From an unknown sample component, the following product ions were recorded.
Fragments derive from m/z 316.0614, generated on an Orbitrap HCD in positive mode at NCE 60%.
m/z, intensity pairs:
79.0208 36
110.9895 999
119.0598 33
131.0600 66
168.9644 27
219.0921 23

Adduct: [M+H]+
Formula: C14H12F3NO2S
Smiles: O=C(NCC(O)(c1ccccc1)C(F)(F)F)c1ccsc1
